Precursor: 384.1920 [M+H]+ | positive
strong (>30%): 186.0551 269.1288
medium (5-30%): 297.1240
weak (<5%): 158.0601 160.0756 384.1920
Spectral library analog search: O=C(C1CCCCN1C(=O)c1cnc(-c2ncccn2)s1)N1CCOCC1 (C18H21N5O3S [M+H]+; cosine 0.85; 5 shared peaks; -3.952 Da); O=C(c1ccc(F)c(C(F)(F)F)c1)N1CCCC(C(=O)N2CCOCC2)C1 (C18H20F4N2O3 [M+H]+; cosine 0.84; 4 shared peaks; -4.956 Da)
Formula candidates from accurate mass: C21H25N3O4 (+0.6 ppm), C11H23F2N9O4 (+1.6 ppm), C13H29N5O6S (+2.3 ppm), C16H26ClN7O2 (+2.8 ppm), C19H30FN3S2 (-4.7 ppm); 33 CHNOPSFCl formulas within 5 ppm
Which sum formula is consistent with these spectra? C21H25N3O4
What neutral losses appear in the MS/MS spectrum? C4H9NO (morpholine) to 297.1240
Give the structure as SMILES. Cc1nc(-c2ccccc2)oc1C(=O)N1CCCCC1C(=O)N1CCOCC1
Instrument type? Orbitrap ID-X
CE: NCE 30
